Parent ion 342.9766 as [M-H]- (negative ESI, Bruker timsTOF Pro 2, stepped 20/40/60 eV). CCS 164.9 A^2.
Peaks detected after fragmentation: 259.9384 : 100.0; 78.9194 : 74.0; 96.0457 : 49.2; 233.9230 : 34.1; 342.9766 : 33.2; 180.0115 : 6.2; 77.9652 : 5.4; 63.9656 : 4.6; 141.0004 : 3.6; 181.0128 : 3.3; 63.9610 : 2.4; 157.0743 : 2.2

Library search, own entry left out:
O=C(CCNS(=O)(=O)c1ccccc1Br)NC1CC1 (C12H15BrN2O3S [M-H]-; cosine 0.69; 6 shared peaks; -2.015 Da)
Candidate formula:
C12H13BrN2O3S
Peak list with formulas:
259.9384 C8H7BrNO2S-, 96.0457 C5H6NO-, 78.9194 Br-
What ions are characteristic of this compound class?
78.9194 = bromide
Q: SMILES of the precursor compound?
C#CCNC(=O)CCNS(=O)(=O)c1ccccc1Br
